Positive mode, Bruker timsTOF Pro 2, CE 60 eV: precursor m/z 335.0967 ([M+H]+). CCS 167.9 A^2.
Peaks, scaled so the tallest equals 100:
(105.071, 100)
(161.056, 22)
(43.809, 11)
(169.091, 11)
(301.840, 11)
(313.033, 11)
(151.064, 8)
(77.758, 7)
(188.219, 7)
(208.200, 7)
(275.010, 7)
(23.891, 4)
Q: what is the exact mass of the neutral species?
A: 334.0896
Q: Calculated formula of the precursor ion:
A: C14H18ClF2N2O3+
Q: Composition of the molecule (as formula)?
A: C14H17ClF2N2O3
Q: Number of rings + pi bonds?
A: 6
Q: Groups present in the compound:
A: urea; benzene ring; aryl chloride
Q: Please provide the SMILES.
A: CN(CC(F)F)C(=O)NCCc1cc(Cl)c2c(c1)OCCO2
